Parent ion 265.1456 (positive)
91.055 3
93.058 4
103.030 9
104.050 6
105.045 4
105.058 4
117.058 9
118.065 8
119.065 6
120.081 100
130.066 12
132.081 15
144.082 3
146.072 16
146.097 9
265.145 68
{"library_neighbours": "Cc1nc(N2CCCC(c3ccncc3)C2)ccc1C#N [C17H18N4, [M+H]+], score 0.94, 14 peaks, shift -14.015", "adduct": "[M+H]+", "neutral_mass": "264.1375", "formula": "C16H16N4", "precursor_ion": "C16H17N4+", "fragments": "146.097 C10H12N+, 146.072 C8H8N3+, 132.081 C9H10N+, 130.066 C9H8N+, 120.081 C8H10N+, 118.065 C8H8N+, 117.058 C8H7N+, 103.030 C6H3N2+", "groups": "nitrile; pyridine; piperidine", "smiles": "C1CCC(c2ccncc2)CN1c1ccc(C#N)cn1", "instrument": "Bruker timsTOF Pro 2", "collision_energy": "20/40/60 eV combined", "ccs": "170.6"}
